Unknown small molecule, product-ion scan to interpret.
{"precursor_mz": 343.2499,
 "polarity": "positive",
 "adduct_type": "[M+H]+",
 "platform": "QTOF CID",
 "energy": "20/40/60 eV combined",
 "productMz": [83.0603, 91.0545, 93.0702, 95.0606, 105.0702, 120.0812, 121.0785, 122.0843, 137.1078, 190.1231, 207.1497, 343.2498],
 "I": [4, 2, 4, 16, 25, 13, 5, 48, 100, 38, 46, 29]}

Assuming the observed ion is [M+H]+, M is 343.2499 - 1.0073 = 342.2426 Da.
Tolerance 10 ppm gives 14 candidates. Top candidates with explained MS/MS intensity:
C17H31FN4O2 -1.4 ppm, 86%
C20H30N4O +1.9 ppm, 98%
C18H35N2O2P -2.9 ppm, 86%
C17H34N4OS -7.9 ppm, 86%
Selected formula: C20H30N4O (error +1.9 ppm, RDBE 8).
How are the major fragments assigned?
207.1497 C12H19N2O+, loss of C8H12N2
190.1231 C12H16NO+, loss of C8H15N3
137.1078 C8H13N2+, loss of C12H18N2O
122.0843 C7H10N2+, loss of C13H21N2O
120.0812 C8H10N+, loss of C12H21N3O
105.0702 C8H9+, loss of C12H22N4O
95.0606 C5H7N2+, loss of C15H24N2O
Fragment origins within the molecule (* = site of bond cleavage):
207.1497 *NCc1ccccc1CN1CCOCC1
190.1231 *Cc1ccccc1CN1CCOCC1
137.1078 *Cc1c[nH]nc1C(C)(C)C
122.0843 *c1c[nH]nc1C(C)(C)C
Matched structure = [(3-tert-butyl-1H-pyrazol-4-yl)methyl]({2-[(morpholin-4-yl)methyl]phenyl}methyl)amine, C20H30N4O, CC(C)(C)c1n[nH]cc1CNCc1ccccc1CN1CCOCC1
